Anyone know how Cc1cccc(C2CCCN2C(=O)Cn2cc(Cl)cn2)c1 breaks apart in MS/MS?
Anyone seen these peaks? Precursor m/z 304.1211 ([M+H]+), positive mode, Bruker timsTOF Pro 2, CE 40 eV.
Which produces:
91.056  15 "C7H7+"
105.071  74 "C8H9+"
115.007  70 "C4H4ClN2+"
115.055  11 "C9H7+"
117.071  39 "C9H9+"
128.063  10 "C10H8+"
129.071  18 "C10H9+"
130.079  68 "C10H10+"
143.087  18 "C11H11+"
145.102  100 "C11H13+"
Collision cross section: 169.8
